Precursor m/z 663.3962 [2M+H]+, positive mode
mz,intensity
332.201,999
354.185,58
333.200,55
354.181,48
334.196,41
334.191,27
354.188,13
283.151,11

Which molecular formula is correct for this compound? C15H29N3O3S
MS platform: Bruker timsTOF Pro 2
Which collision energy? 40 eV
CCS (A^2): 256.7
